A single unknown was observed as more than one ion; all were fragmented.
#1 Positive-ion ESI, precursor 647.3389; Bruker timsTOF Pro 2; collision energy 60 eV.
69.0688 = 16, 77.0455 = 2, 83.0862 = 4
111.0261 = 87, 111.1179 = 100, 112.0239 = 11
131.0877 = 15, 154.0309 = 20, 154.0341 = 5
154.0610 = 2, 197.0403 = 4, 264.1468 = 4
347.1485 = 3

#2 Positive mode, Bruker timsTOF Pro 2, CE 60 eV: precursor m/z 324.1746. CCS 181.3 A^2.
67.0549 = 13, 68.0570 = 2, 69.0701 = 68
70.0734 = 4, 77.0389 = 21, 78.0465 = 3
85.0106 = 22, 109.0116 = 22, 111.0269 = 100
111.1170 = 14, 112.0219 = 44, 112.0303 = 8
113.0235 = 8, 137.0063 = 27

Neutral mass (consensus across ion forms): 323.1658 from 647.3389 as [2M+H]+; 323.1673 from 324.1746 as [M+H]+
FORMULA: C16H25N3O2S
FRAGMENTS: from the [2M+H]+ precursor, 154.0309 C7H8NOS+, 111.1179 C8H15+, 111.0261 C6H7S+, 83.0862 C6H11+, 69.0688 C5H9+
SMILES: CC1CCC(C)(NC(=O)CC(NC(N)=O)c2cccs2)CC1
NAME: 3-(carbamoylamino)-N-(1,4-dimethylcyclohexyl)-3-(thiophen-2-yl)propanamide
